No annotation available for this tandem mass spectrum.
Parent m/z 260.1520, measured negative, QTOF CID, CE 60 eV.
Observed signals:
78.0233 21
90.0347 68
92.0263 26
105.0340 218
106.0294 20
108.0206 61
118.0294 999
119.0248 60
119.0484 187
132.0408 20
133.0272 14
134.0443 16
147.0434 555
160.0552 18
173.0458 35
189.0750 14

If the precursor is [M-H]-, then M = 260.1520 + 1.0073 = 261.1593 Da.
Formula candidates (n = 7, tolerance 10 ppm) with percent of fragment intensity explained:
C13H19N5O +1.2 ppm, 97%
C13H27NS2 +3.0 ppm, 2%
C8H19F4N5 +6.2 ppm, 50%
C12H23NO5 +6.3 ppm, 4%
Assigned: C13H19N5O; ppm error +1.2; rings + double bonds 7.
Going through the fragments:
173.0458 C8H5N4O-, loss of C5H13N
147.0434 C7H5N3O-, loss of C6H13N2
119.0248 C6H3N2O-, loss of C7H15N3
Match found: C13H19N5O / CNC1CCCN(Cc2cc(=O)n3nccc3[nH]2)C1
